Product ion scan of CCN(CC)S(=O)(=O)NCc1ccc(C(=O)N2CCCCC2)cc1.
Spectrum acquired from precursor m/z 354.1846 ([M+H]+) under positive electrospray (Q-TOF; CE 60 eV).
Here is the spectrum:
77.039 ... 40 C6H5+, 78.034 ... 25 C5H4N+, 89.039 ... 17 C7H5+, 91.055 ... 38 C7H7+, 104.027 ... 27, 104.050 ... 100 C7H6N+, 118.042 ... 20, 132.045 ... 96 C8H6NO+, 189.115 ... 50 C12H15NO+, 196.007 ... 58 C8H6NO3S+
CCS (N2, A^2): 189.8
